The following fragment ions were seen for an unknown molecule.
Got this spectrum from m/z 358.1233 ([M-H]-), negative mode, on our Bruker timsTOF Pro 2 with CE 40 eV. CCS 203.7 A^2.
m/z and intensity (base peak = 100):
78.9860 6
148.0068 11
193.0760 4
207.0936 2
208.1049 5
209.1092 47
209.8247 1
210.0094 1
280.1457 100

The [M-H]- assignment implies a neutral mass of 358.1233 + 1.0073 = 359.1306 Da.
Q: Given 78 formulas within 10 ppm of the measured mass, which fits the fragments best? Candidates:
C18H21N3O3S +0.6 ppm, 99%
C10H25N5O5S2 +2.4 ppm, 99%
C12H22N7O2PS +3.5 ppm, 99%
C16H26NO4PS -4.0 ppm, 99%
C17H26ClNO3S -4.5 ppm, 99%
Coverage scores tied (C18H21N3O3S, C10H25N5O5S2); formula set to C18H21N3O3S (+0.6 ppm, RDBE 10).
Consistent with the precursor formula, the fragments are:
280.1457 C17H18N3O-, loss of CH2O2S
209.1092 C14H13N2-, loss of C4H7NO3S
193.0760 C13H9N2-, loss of C5H11NO3S
148.0068 C4H6NO3S-, loss of C14H14N2
78.9860 CH3O2S-, loss of C17H17N3O
Matched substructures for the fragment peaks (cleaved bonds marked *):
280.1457 *NC(C)C(=O)Nc1ccc(N2CCc3ccccc32)cc1
209.1092 *Nc1ccc(N2CCc3ccccc32)cc1
148.0068 *C(=O)C(C)NS(C)(=O)=O
78.9860 *S(C)(=O)=O
Best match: CC(NS(C)(=O)=O)C(=O)Nc1ccc(N2CCc3ccccc32)cc1 [C18H21N3O3S]
Isomeric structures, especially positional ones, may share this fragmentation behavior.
